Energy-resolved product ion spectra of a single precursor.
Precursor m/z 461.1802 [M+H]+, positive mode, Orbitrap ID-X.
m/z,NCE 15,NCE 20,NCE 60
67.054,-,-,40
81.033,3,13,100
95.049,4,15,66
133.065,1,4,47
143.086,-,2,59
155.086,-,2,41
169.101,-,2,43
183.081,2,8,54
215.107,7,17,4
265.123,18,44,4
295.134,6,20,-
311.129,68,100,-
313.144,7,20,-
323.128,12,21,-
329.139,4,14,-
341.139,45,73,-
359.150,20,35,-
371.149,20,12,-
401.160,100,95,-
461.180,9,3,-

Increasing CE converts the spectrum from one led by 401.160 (C22H25O7+) to one led by 81.033 (C5H5O+).
Q: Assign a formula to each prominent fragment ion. 401.160 C22H25O7+, 371.149 C21H23O6+, 359.150 C20H23O6+, 341.139 C20H21O5+, 329.139 C19H21O5+, 323.128 C20H19O4+, 313.144 C19H21O4+, 311.129 C19H19O4+
Formula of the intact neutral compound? C24H28O9
What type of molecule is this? Terpene lactones
Resolved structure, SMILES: CC(=O)OCC12C(=O)CC(C)C3(CC(c4ccoc4)OC3=O)C1CCC(OC(C)=O)C21CO1
So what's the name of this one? Teucryeminone
Taxonomic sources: Teucrium yemense, Teucrium brevifolium
